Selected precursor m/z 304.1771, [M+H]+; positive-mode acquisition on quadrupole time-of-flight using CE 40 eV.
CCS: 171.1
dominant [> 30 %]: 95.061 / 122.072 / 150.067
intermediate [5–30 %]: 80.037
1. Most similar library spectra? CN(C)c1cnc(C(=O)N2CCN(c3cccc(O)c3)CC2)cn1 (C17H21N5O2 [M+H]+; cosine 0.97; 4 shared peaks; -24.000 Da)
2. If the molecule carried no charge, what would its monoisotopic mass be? 303.1695
3. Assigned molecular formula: C15H21N5O2
4. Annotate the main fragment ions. 150.067 C7H8N3O+, 122.072 C6H8N3+, 95.061 C5H7N2+, 80.037 C4H4N2+
5. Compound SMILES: CN(C)c1cnc(C(=O)N2CCC(N3CCCC3=O)C2)cn1
6. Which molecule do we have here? 1'-[5-(dimethylamino)pyrazine-2-carbonyl]-[1,3'-bipyrrolidin]-2-one
